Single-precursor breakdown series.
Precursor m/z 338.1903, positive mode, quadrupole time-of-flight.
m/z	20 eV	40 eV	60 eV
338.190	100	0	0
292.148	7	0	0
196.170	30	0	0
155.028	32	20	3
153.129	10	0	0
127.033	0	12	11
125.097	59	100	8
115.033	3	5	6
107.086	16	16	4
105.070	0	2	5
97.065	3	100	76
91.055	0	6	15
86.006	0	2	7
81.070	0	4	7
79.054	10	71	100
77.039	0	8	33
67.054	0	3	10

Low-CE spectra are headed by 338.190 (C17H28N3O2S+); high-CE spectra are headed by 79.054 (C6H7+).
Which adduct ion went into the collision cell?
[M+H]+
Major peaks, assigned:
196.170 C12H22NO+; 155.028 C6H7N2OS+; 127.033 C5H7N2S+; 125.097 C8H13O+; 107.086 C8H11+; 97.065 C6H9O+; 91.055 C7H7+; 79.054 C6H7+
Give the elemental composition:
C17H27N3O2S
In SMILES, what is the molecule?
CCOC1CC(N(C)CC(=O)N(C)c2nccs2)C12CCCC2
